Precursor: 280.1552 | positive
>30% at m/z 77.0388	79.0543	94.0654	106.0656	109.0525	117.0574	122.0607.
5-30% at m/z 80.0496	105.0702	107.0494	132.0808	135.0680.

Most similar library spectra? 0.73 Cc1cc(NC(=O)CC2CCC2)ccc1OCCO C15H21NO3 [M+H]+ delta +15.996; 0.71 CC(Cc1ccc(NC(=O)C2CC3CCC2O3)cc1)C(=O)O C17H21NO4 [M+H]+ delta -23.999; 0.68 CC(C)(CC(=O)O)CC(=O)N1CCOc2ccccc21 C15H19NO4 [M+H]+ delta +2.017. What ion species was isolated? [M+H]+. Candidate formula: C15H21NO4. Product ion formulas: 117.0574 C8H7N+, 106.0656 C7H8N+, 77.0388 C6H5+. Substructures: ester; amide; methoxy; benzene ring. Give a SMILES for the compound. c1cc(NC(=O)CCC)cc(OC(C)C(=O)OC)c1C. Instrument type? Bruker timsTOF Pro 2. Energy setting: 60 eV. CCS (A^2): 165.0.
